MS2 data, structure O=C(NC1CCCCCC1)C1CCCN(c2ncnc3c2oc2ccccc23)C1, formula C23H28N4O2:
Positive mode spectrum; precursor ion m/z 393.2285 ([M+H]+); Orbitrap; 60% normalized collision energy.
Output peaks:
m/z 187.050   91; 198.066   33; 224.082   31; 252.113   100; 279.124   43; 280.108   100; 297.134   68; 393.227   82.
